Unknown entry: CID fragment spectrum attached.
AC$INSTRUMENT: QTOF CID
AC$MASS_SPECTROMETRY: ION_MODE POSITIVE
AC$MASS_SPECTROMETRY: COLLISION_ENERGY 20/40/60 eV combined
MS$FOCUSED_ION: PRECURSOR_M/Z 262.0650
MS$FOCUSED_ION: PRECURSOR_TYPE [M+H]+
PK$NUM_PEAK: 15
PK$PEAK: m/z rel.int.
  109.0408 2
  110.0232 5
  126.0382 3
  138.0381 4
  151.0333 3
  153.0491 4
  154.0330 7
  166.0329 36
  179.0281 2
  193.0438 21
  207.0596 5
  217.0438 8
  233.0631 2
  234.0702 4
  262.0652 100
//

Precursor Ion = C12H12N3O2S+
Fragments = 234.0702 C11H12N3OS+, 193.0438 C9H9N2OS+, 153.0491 C7H9N2S+
Formula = C12H11N3O2S
Groups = thiophene; pyrimidine
Smiles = Cc1sc2nc(Cc3ccon3)[nH]c(=O)c2c1C
